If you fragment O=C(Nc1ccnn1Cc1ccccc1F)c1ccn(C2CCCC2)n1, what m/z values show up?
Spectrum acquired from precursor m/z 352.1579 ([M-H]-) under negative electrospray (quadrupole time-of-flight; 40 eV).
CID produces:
- <5%: 67.032	116.026	243.112	264.086
- 5-30%: 108.021	135.031	135.093	227.093	284.096
- >30%: 168.056	170.073	203.094
CCS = 190.4
